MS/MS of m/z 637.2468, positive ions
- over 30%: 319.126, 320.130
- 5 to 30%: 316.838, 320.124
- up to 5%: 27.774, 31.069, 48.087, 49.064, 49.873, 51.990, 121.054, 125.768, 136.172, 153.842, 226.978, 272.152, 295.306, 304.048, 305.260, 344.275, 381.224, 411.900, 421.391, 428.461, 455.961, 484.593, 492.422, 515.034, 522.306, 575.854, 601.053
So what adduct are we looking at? [2M+H]+
Q: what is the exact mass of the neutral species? 318.1191
Formula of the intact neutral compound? C14H17F3N2O3
Instrument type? Bruker timsTOF Pro 2
Collision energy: 20 eV
Collision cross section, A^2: 242.9
